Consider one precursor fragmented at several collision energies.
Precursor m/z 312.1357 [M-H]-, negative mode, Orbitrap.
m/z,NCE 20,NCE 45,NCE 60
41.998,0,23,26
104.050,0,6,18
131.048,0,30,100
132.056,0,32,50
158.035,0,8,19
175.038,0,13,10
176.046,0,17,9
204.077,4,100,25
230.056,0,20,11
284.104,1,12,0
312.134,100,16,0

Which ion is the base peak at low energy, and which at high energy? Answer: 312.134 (C17H18N3O3-) and 131.048 (C7H5N3-), respectively.
Q: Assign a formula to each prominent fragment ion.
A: 284.104 C15H14N3O3-; 230.056 C11H8N3O3-; 204.077 C10H10N3O2-; 176.046 C8H6N3O2-; 175.038 C8H5N3O2-; 158.035 C8H4N3O-; 132.056 C7H6N3-; 131.048 C7H5N3-
Q: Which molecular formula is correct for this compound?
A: C17H19N3O3
Q: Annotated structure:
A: CCOC(=O)c1cnn2ccc(NC(=O)C3CC=CCC3)cc12
